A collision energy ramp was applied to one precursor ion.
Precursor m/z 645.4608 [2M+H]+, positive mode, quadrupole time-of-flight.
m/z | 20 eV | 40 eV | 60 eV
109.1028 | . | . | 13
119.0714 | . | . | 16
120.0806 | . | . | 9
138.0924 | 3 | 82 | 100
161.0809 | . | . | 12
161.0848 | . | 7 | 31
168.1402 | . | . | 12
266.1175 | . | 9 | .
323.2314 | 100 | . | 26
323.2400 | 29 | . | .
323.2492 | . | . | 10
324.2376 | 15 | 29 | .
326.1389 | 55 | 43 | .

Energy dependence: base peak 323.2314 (C18H31N2O3+) at low CE -> 138.0924 (C8H12NO+) at high CE.
Assign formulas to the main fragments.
323.2314 C18H31N2O3+; 168.1402 C10H18NO+; 138.0924 C8H12NO+; 109.1028 C8H13+
Elemental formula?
C18H30N2O3
Please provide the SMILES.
Cc1noc(C)c1C(C)(C)NC(=O)C(O)C1CCCCCCC1
